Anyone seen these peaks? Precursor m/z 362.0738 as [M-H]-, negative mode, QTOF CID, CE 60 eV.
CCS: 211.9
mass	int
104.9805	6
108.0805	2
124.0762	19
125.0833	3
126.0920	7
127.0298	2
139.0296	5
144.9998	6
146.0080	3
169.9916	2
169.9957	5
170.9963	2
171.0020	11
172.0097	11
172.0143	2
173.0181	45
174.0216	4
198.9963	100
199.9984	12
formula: C17H18ClN3O2S
rdbe: 10
groups: alcohol, urea, pyridine, pyrrolidine, thiophene, aryl chloride
smiles: O=C(Nc1ccc(-c2ccc(Cl)s2)nc1)N1CCC2CCC(O)C21
